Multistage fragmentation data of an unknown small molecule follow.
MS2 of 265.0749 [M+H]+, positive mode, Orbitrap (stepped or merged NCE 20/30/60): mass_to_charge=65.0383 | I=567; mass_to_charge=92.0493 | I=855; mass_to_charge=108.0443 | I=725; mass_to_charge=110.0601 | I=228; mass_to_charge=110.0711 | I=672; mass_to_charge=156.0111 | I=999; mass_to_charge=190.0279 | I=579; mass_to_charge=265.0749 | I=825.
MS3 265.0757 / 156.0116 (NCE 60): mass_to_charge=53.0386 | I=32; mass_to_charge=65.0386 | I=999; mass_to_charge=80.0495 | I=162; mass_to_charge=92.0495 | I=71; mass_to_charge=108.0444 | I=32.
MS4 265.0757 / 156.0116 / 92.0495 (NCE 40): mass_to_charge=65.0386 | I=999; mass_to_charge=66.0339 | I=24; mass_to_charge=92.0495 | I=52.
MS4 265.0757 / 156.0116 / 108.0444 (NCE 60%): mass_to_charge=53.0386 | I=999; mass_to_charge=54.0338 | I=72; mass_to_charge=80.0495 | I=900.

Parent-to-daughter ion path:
C11H13N4O2S+, minus C5H7N3 gives C6H6NO2S+, minus O2S gives C6H6N+
C11H13N4O2S+, minus C5H7N3 gives C6H6NO2S+, minus OS gives C6H6NO+
What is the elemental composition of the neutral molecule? C11H12N4O2S
So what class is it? Benzenoids > Benzene and substituted derivatives > Benzenesulfonamides
Compound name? sulfamerazine
Molecular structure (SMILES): c1(S(=O)(=O)Nc2nccc(C)n2)ccc(N)cc1
